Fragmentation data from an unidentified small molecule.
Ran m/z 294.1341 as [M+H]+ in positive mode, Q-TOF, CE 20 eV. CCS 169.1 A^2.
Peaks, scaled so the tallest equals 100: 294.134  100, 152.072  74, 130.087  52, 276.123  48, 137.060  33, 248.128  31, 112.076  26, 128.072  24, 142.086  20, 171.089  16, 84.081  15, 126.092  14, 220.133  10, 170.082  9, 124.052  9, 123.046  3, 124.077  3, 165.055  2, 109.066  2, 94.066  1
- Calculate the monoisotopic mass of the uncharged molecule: 293.1263
- Give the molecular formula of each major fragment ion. 276.123 C15H18NO4+; 248.128 C14H18NO3+; 152.072 C8H10NO2+; 142.086 C7H12NO2+; 137.060 C8H9O2+; 130.087 C6H12NO2+; 128.072 C6H10NO2+; 112.076 C6H10NO+
- What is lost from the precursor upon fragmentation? H2O (water) to 276.123; CH2O2 (formic acid (or H2O + CO)) to 248.128
- Substructure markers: 84.081 = tetrahydropyridinium (piperidine type)
- Provide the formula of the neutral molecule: C15H19NO5
- Unsaturation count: 7
- Does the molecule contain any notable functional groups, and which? carboxylic acid; amide; methoxy; benzene ring; piperidine
- Molecular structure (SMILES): COc1ccc(OCC(=O)N2CCCC(C(=O)O)C2)cc1
